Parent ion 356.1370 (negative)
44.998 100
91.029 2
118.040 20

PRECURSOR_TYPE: [M+HCOO]-
Write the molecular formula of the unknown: C16H17N5O2
Best-matching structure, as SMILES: COc1ccc(CNC(=O)NCc2nnc3ccccn23)cc1
What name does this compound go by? 1-(4-methoxybenzyl)-3-([1,2,4]triazolo[4,3-a]pyridin-3-ylmethyl)urea
MS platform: Orbitrap ID-X
Energy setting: NCE 60
